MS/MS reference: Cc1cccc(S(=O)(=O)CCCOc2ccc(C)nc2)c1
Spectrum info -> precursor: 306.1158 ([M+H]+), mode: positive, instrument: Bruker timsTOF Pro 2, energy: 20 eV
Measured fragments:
91.0543:2 = C7H7+
155.0166:7 = C7H7O2S+
197.0637:100 = C10H13O2S+
199.0612:5
306.1161:64 = C16H20NO3S+
CCS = 173.5
